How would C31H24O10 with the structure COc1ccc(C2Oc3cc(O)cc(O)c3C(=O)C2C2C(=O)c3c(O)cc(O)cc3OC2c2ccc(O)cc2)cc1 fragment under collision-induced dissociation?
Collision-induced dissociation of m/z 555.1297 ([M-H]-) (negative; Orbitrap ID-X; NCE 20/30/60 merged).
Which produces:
m/z (Th)|RelativeIntensity|annotation
57.034|20|C3H5O-
65.003|9|C4HO-
83.014|5|C4H3O2-
93.034|3|C6H5O-
107.014|10|C6H3O2-
125.024|100|C6H5O3-
151.003|21|C7H3O4-
229.050|3|C13H9O4-
277.050|4|C17H9O4-
308.032|8|C17H8O6-
311.055|3|C17H11O6-
323.055|6|C18H11O6-
359.128|5|C23H19O4-
385.107|6|C24H17O5-
429.097|18|C25H17O7-
555.128|8|C31H23O10-
